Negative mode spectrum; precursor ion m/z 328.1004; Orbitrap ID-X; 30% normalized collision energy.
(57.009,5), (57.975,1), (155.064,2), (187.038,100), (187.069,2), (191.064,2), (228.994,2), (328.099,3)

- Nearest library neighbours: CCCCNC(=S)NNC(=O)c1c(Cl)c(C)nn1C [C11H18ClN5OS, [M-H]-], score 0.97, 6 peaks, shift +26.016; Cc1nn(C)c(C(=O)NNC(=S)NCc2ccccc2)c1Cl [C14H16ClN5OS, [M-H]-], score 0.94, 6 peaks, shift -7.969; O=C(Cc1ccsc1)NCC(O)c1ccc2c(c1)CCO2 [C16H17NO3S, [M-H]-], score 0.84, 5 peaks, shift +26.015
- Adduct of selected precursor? [M-H]-
- What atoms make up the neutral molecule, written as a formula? C13H20ClN5OS
- Which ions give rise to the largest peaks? 187.038 C6H8ClN4O-; 57.009 CHN2O-
- Top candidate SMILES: Cc1nn(C)c(C(=O)NNC(=S)NC2CCCCC2)c1Cl
- Molecule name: 2-[(4-chloro-1,3-dimethyl-1H-pyrazol-5-yl)carbonyl]-N-cyclohexylhydrazinecarbothioamide
